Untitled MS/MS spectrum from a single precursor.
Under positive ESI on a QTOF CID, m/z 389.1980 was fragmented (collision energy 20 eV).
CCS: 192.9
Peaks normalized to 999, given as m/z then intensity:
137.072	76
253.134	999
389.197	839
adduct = [M+H]+
formula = C23H24N4O2
smiles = c1cc(C(C)NC(=O)c2ccc(C)nc2)ccc1CNC(=O)c1ccc(C)nc1
